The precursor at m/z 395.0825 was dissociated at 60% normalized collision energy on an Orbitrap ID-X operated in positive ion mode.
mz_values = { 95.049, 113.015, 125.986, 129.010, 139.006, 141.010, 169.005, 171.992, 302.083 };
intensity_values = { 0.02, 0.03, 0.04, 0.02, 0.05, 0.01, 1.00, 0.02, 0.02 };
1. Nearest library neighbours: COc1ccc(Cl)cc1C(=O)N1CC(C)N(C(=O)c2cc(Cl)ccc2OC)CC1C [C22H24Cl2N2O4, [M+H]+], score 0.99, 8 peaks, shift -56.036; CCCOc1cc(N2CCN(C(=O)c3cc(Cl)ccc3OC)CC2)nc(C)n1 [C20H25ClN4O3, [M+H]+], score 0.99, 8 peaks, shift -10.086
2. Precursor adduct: [M+H]+
3. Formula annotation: C18H19ClN2O4S
4. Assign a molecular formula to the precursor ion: C18H20ClN2O4S+
5. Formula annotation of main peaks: 169.005 C8H6ClO2+, 113.015 C6H6Cl+
6. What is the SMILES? c1(Cl)ccc(OC)c(C(=O)Nc2ccc(N3CCCCS3(=O)=O)cc2)c1
